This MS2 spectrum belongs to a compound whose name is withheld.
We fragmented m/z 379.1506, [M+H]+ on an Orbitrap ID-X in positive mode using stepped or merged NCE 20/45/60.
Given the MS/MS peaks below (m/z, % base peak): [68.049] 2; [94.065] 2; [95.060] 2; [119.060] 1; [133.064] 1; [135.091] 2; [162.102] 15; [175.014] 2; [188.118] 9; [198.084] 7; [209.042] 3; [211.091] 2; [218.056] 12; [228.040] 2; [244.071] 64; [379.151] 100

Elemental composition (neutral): C17H20F2N6S
Top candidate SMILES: CSc1nc(C(F)F)cc(N2CCN(c3ccnc(C4CC4)n3)CC2)n1
